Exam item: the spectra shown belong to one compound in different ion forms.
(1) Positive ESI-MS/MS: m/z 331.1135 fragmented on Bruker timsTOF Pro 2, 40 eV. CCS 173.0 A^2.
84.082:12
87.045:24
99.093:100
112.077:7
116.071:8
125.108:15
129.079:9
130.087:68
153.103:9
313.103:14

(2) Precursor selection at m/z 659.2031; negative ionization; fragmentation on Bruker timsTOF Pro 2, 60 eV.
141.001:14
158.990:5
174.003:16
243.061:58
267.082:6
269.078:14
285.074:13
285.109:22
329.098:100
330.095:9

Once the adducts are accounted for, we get 330.1062 from 331.1135 as [M+H]+, 330.1052 from 659.2031 as [2M-H]-.
formula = C14H19FN2O4S
fragments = from the [M+H]+ precursor, 313.103 C14H18FN2O3S+; 130.087 C6H12NO2+; 125.108 C7H13N2+; 99.093 C5H11N2+; 87.045 C4H7O2+
smiles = O=C(O)CCCN1CCN(S(=O)(=O)c2ccccc2F)CC1
